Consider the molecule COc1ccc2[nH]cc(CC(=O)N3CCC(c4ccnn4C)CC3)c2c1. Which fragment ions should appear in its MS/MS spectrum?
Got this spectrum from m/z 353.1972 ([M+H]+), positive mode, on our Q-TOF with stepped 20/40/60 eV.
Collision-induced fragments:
84.0818; 58 "C5H10N+"
117.0582; 130 "C8H7N+"
145.0531; 248
160.0768; 999 "C10H10NO+"
166.1348; 471 "C9H16N3+"
188.0716; 26 "C11H10NO2+"
353.1986; 757 "C20H25N4O2+"
